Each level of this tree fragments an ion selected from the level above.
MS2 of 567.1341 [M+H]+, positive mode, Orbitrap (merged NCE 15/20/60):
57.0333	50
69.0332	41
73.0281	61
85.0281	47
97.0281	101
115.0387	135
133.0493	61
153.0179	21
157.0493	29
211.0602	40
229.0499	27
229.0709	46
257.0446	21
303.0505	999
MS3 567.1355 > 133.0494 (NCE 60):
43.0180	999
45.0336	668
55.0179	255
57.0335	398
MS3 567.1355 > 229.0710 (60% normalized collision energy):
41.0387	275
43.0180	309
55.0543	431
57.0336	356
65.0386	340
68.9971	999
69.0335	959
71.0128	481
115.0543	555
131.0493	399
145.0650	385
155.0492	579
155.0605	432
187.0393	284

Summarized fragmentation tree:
C25H27O15+ -(C20H18O11)-> C5H9O4+
C25H27O15+ -(C15H14O9)-> C10H13O6+
- MolecularFormula: C25H26O15
- Identify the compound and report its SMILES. c1c(-c2oc3cc(O)cc(O)c3c(=O)c2OC2OC(CO)C(O)C2OC2OCC(O)C(O)C2O)ccc(O)c1O
- Best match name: Quercetin 3-xylosyl-(1->2)-alpha-L-arabinofuranoside
- Taxa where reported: Persoonia gunnii, Cenarrhenes nitida, Bellendena montana, among others
